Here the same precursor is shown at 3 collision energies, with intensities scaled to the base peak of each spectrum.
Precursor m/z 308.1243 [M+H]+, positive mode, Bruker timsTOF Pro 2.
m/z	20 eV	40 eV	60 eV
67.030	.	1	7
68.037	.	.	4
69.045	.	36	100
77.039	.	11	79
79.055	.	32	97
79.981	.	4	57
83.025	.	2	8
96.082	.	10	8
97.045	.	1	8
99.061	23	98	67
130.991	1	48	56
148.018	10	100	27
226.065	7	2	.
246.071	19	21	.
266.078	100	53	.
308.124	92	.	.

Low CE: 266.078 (C9H14F2N3O2S+) most intense. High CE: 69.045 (C3H5N2+) most intense.
{"fragments": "266.078 C9H14F2N3O2S+, 246.071 C9H13FN3O2S+, 130.991 C3H3N2O2S+, 99.061 C6H8F+, 79.981 H2NO2S+, 79.055 C6H7+, 69.045 C3H5N2+", "formula": "C12H19F2N3O2S", "smiles": "O=S(=O)(NC1CCC(F)(F)CC1)c1cnn(C(C)C)c1", "name": "N-(4,4-difluorocyclohexyl)-1-(propan-2-yl)-1H-pyrazole-4-sulfonamide"}
